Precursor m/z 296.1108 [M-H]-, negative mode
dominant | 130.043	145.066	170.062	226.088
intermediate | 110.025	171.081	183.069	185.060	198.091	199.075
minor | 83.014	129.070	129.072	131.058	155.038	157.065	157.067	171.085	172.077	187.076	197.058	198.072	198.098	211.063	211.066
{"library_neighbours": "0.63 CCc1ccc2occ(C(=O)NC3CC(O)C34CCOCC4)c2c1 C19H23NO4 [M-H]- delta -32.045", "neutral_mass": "297.1176", "formula": "C15H17F2NO3", "fragments": "226.088 C14H12NO2-, 145.066 C10H9O-, 130.043 C9H6O-", "rdbe": "7", "groups": "amide; alcohol; benzene ring; furan", "smiles": "c12ccc(CC)cc1c(C(=O)NC(CCO)C(F)F)co2", "instrument": "Bruker timsTOF Pro 2", "collision_energy": "40 eV", "ccs": "167.6"}
